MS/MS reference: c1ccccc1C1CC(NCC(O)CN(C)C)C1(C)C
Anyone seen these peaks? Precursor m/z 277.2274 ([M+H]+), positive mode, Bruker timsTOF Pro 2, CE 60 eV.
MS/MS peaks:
{"peakList": [[77.0397, 45, "C6H5+"], [79.0552, 20, "C6H7+"], [91.0551, 882, "C7H7+"], [102.0922, 27, "C5H12NO+"], [103.0551, 40, "C8H7+"], [105.0708, 57, "C8H9+"], [115.0549, 1000, "C9H7+"], [117.0708, 629, "C9H9+"], [127.0552, 29, "C10H7+"], [128.0633, 116, "C10H8+"], [129.0709, 268, "C10H9+"], [131.0862, 48, "C10H11+"], [142.0789, 34, "C11H10+"], [143.0861, 22, "C11H11+"]]}
Collision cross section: 170.5
